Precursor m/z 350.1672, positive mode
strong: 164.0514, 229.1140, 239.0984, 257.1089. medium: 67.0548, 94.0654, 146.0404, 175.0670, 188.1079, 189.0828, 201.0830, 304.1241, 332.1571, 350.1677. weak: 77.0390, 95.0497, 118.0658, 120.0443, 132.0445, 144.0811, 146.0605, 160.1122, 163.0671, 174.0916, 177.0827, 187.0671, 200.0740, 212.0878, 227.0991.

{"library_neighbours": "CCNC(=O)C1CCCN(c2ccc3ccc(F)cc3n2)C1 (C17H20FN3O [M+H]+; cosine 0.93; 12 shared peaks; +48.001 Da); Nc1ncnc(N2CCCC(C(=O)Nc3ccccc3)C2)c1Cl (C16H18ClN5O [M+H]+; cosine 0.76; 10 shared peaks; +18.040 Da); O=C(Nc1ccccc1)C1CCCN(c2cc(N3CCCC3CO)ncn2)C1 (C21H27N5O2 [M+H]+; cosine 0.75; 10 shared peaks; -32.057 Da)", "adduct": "[M+H]+", "candidate_formulas": "C21H20FN3O (+2.5 ppm), C13H21F6N3O (+3.0 ppm), C24H19N3 (+5.8 ppm), C14H25FN3O4P (+9.3 ppm); 50 CHNOPSFCl formulas within 10 ppm", "formula": "C21H20FN3O", "fragments": "257.1089 C15H14FN2O+; 239.0984 C15H12FN2+; 229.1140 C14H14FN2+", "rdbe": "13", "smiles": "O=C(Nc1ccccc1)C1CCCN(c2ccc3ccc(F)cc3n2)C1", "name": "1-(7-fluoroquinolin-2-yl)-N-phenylpiperidine-3-carboxamide", "instrument": "Bruker timsTOF Pro 2", "collision_energy": "40 eV", "ccs": "182.6"}
